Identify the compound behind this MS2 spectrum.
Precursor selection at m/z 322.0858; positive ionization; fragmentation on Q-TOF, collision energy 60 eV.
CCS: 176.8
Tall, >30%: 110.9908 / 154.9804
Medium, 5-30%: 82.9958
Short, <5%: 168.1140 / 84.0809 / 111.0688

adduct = [M+H]+
neutral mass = 321.0783
precursor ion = C14H16N3O4S+
fragments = 154.9804 C6H3O3S+; 110.9908 C5H3OS+; 82.9958 C4H3S+
formula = C14H15N3O4S
rdbe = 9
groups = carboxylic acid; amide; piperidine; thiophene
name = 5-[4-(3-methyl-1,2,4-oxadiazol-5-yl)piperidine-1-carbonyl]thiophene-2-carboxylic acid
smiles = Cc1noc(C2CCN(C(=O)c3ccc(C(=O)O)s3)CC2)n1
